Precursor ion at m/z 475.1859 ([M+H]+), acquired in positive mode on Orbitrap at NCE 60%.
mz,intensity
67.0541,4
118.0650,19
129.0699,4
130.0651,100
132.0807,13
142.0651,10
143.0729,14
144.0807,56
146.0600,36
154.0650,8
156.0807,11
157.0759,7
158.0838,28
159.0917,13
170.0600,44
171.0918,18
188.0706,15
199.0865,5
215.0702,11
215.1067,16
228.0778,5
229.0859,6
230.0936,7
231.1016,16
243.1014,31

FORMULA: C27H26N2O6
FRAGMENTS: 170.0600 C11H8NO+; 144.0807 C10H10N+; 130.0651 C9H8N+
RDBE: 16
CLASS: Carboxylic acids and derivatives
SMILES: Cc1cc(OCC(=O)NC(Cc2c[nH]c3ccccc23)C(=O)O)c2c3c(c(=O)oc2c1)CCCC3
NAME: EiM07-17269
